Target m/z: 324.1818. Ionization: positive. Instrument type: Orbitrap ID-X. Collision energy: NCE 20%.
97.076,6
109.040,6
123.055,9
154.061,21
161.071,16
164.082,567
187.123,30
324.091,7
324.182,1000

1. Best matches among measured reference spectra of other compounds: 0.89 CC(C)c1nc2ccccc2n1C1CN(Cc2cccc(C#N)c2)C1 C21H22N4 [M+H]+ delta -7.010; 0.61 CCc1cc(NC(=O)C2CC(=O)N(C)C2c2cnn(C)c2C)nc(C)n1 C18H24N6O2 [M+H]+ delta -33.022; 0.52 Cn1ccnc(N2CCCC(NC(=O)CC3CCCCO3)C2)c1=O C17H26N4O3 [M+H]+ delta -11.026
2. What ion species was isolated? [M+H]+
3. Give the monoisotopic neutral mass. 323.1746
4. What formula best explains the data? C18H21N5O
5. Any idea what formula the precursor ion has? C18H22N5O+
6. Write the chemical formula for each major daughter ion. 187.123 C12H15N2+; 164.082 C8H10N3O+
7. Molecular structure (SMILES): CC(C)c1nc2ccccc2n1C1CN(c2cc(=O)n(C)cn2)C1
